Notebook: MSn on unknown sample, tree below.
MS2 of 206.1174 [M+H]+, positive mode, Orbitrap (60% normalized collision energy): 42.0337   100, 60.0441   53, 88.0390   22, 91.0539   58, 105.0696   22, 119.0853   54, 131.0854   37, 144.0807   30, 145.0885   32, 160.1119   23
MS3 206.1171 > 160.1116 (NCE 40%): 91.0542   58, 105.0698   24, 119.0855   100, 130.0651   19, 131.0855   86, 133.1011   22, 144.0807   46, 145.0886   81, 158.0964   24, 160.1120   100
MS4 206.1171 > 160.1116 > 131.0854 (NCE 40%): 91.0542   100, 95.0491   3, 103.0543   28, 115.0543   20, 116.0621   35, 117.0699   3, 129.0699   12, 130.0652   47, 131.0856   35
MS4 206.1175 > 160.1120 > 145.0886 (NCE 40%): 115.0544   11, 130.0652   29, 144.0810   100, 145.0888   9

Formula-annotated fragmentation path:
C12H16NO2+ -(CH2O2)-> C11H14N+ -(CH3N)-> C10H11+
C12H16NO2+ -(CH2O2)-> C11H14N+ -(CH3)-> C10H11N+
Formula: C12H15NO2
Smiles: c12cccc(C)c1CCN(CC(=O)O)C2
